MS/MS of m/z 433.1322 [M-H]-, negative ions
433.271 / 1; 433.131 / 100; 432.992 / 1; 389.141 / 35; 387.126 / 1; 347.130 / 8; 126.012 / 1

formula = C25H23ClN2O3
class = Phenylquinolines
smiles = CC(=O)N1c2ccc(-c3ccc(C(=O)O)cc3)cc2C(Nc2ccc(Cl)cc2)CC1C
instrument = Orbitrap ID-X
collision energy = NCE 20
